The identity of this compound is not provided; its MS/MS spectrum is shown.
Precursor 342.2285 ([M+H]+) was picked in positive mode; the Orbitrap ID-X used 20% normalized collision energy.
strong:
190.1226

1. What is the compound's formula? C19H27N5O
2. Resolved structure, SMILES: CC(c1nnnn1C1CCCCC1)N1CCOC(c2ccccc2)C1
